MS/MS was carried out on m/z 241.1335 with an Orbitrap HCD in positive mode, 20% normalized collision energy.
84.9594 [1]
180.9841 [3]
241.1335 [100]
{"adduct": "[M+H-H2O]+", "formula": "C15H18N2O2", "rdbe": "8"}
